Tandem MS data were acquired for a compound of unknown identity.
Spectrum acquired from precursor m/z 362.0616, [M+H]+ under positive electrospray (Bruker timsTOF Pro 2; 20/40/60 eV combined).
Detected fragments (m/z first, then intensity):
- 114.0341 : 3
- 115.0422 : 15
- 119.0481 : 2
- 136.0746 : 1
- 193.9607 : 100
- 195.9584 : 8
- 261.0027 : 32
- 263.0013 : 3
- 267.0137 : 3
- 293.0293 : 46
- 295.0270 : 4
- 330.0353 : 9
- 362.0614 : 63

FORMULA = C15H16BrN5O
GROUPS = methoxy; tertiary amine; nitrile; benzene ring; pyrrolidine; aryl bromide
SMILES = COC1CC(c2ncn[nH]2)N(Cc2ccc(C#N)cc2Br)C1
